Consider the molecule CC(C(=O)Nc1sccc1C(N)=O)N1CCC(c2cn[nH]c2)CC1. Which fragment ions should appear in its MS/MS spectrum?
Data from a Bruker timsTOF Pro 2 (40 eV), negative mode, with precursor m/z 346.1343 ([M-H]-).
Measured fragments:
Moderate: 96.999 [C4H3NS-]; 140.005; 141.012 [C5H5N2OS-]; 238.102 [C11H16N3OS-]; 346.134 [C16H20N5O2S-]
Intense: 98.007 [C4H4NS-]; 107.025; 123.986 [C5H2NOS-]; 176.119 [C10H14N3-]; 221.141 [C11H17N4O-]; 303.128 [C15H19N4OS-]; 328.124 [C16H18N5OS-]
Collision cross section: 180.1
